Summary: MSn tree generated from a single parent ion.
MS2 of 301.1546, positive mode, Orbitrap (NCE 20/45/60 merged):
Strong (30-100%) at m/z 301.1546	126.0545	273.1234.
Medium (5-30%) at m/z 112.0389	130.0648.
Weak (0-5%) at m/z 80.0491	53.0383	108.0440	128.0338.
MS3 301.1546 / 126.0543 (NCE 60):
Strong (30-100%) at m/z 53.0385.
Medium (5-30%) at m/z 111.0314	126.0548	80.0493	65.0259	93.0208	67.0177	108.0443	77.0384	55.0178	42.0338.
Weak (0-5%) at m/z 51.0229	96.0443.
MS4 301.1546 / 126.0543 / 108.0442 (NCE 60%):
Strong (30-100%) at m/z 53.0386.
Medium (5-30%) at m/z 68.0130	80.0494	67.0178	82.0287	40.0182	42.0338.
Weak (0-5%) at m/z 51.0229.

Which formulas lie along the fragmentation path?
C17H21N2O3+, minus C11H13NO gives C6H8NO2+, minus H2O gives C6H6NO+
What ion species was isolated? [M+H]+
Molecular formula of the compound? C17H20N2O3
Enter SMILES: CCOc1cn(C)c(C(=O)Nc2ccccc2CC)cc1=O
